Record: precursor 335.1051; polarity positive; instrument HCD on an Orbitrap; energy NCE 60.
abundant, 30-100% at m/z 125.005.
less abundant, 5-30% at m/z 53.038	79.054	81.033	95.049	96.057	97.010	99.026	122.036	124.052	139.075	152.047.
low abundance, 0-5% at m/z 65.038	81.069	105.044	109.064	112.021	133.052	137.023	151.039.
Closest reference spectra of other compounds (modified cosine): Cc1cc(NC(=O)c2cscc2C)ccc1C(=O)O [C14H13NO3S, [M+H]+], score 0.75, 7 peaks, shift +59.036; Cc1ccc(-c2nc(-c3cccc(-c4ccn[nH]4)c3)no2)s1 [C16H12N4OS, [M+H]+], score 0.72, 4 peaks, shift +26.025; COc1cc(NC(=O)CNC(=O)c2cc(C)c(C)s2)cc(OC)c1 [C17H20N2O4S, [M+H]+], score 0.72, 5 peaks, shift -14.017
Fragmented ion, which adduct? [M+H]+
Monoisotopic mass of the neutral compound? 334.0987
Elemental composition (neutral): C16H18N2O4S
RDBE: 9
Give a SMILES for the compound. COc1cc(C=NNC(=O)c2sccc2C)cc(OC)c1OC
